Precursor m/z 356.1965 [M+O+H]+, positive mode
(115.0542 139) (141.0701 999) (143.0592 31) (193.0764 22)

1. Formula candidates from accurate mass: C12H29N5O4S (+0.8 ppm), C20H25N3O2 (-1.1 ppm), C12H30ClN7S (-8.5 ppm), C15H31FNO4P (-9.3 ppm); 28 CHNOPSFCl formulas within 10 ppm
2. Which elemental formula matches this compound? C20H25N3O2
3. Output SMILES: CC(=O)NC(C)C(=O)N1CCN(Cc2cccc3ccccc23)CC1
4. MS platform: Bruker timsTOF Pro 2
5. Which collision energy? 20/40/60 eV combined
6. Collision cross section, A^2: 182.4
